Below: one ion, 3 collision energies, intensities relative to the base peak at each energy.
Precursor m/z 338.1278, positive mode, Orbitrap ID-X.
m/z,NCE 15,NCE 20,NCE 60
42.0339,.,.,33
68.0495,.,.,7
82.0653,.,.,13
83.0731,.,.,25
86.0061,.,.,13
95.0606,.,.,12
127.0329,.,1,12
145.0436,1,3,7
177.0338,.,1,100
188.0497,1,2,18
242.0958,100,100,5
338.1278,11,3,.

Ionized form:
[M+H]+
Note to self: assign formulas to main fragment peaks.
242.0958 C10H16N3O2S+, 95.0606 C5H7N2+, 86.0061 C3H4NS+, 83.0731 C5H9N+, 82.0653 C5H8N+, 42.0339 C2H4N+
Proposed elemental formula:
C14H19N5O3S
What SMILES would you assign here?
Cc1nc(S(=O)(=O)N2CCCC(Oc3ncccn3)C2)cn1C
